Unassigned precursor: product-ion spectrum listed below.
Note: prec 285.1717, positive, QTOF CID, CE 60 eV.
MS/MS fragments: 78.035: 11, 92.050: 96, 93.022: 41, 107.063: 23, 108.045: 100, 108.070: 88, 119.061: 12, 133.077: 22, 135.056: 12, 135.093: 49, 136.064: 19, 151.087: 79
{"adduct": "[M+H]+", "formula": "C16H20N4O", "groups": "methoxy; pyridine; piperazine", "smiles": "COc1ccnc(N2CCN(c3cccc(C)n3)CC2)c1"}
